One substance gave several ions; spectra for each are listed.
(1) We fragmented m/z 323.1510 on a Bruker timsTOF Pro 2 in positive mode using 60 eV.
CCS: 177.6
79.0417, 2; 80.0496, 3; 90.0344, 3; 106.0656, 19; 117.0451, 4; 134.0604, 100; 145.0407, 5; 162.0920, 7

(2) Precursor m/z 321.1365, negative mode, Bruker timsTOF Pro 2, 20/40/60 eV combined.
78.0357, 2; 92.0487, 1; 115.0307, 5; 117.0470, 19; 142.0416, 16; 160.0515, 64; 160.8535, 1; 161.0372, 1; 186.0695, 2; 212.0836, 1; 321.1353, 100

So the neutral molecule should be 322.1437 from 323.1510 as [M+H]+, 322.1438 from 321.1365 as [M-H]-.
{"formula": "C18H18N4O2", "fragments": "from the [M+H]+ precursor, 162.0920 C10H12NO+, 145.0407 C8H5N2O+, 134.0604 C8H8NO+, 117.0451 C7H5N2+, 106.0656 C7H8N+", "smiles": "c1ccc2cn[nH]c2c1C(=O)NC1CCCOC1c1ccncc1", "name": "N-[(2R,3S)-2-(pyridin-4-yl)oxan-3-yl]-1H-indazole-7-carboxamide"}
